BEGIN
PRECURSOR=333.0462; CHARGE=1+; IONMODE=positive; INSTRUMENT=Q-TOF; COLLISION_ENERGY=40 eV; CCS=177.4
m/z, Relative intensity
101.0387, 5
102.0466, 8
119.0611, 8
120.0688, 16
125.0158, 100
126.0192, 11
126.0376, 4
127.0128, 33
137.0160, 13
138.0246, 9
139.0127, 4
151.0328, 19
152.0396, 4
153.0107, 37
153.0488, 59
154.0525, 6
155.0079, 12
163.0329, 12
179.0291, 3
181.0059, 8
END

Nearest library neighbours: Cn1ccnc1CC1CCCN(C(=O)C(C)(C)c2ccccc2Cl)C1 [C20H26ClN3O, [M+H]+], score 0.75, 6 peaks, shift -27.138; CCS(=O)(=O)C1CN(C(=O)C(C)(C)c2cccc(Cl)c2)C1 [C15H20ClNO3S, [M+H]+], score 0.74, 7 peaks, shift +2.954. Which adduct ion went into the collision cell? [M+H]+. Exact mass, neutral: 332.0386. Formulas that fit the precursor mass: C16H13ClN2O2S (+0.9 ppm), C9H13ClN8S2 (-1.2 ppm), C10H14F2O8S (+3.5 ppm), C14H9F5N2S (-5.2 ppm); 107 CHNOPSFCl formulas within 10 ppm. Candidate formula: C16H13ClN2O2S. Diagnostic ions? 125.0158 = chlorobenzyl. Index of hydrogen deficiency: 11. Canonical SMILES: Cc1sc(NC(=O)C2Cc3cc(Cl)ccc3O2)c(C#N)c1C.
